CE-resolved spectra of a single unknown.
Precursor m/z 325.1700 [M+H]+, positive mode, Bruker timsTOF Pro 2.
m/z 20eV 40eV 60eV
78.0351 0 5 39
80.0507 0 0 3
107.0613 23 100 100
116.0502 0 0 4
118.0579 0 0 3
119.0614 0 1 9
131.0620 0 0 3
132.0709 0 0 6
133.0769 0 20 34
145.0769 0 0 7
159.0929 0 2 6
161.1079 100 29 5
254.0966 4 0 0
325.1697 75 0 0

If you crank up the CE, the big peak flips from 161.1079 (C10H13N2+) to 107.0613 (C6H7N2+).
Identify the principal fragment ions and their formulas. 161.1079 C10H13N2+; 133.0769 C8H9N2+; 107.0613 C6H7N2+; 78.0351 C5H4N+. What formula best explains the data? C15H24N4O2S. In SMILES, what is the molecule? CN(C1CCN(c2ccccn2)CC1)S(=O)(=O)N1CCCC1.
